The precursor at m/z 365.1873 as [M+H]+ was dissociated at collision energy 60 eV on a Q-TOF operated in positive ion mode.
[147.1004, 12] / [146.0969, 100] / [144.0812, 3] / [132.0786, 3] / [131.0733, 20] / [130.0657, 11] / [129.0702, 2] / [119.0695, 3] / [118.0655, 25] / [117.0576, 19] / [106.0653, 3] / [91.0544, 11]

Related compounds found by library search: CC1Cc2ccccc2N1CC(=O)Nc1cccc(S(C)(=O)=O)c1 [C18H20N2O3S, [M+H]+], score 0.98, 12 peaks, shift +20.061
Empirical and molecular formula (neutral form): C22H24N2O3
Can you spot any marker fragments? 91.0544 = benzyl/tropylium
Which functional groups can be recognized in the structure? amide; benzene ring
Assigned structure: c1cccc2c1C(C)CN2C(=O)COCC(=O)N1CC(C)c2ccccc21
